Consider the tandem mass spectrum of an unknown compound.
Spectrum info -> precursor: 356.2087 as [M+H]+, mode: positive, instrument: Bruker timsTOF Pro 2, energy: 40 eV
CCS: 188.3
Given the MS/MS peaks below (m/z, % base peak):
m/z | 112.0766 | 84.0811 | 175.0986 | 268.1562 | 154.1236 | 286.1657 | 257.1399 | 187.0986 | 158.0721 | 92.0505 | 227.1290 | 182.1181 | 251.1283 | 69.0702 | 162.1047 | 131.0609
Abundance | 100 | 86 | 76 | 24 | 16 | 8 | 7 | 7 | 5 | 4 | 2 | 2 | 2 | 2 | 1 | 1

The [M+H]+ assignment implies a neutral mass of 356.2087 - 1.0073 = 355.2014 Da.
My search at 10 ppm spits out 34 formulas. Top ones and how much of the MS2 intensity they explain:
C19H25N5O2 +1.7 ppm, 100%
C17H30N3O3P -3.0 ppm, 100%
C19H30FNO2S +9.3 ppm, 100%
Candidate C19H25N5O2 preferred (+1.7 ppm, RDBE 10); candidates such as C17H30N3O3P achieve the same coverage only with more heteroatom kinds.
Can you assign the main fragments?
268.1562 C15H18N5+, loss of C4H8O2
175.0986 C9H11N4+, loss of C10H15NO2
154.1236 C9H16NO+, loss of C10H10N4O
112.0766 C6H10NO+, loss of C13H16N4O
84.0811 C5H10N+, loss of C14H16N4O2; tetrahydropyridinium (piperidine type)
Fragment-to-structure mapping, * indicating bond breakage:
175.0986 *Nc1cnn(Cc2ccccn2)c1
154.1236 *C1CCCN(C(=O)CCC)C1
84.0811 *C1CCCN(*)C1
Our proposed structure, CCCC(=O)N1CCCC(C(=O)Nc2cnn(Cc3ccccn3)c2)C1, matches the formula C19H25N5O2.
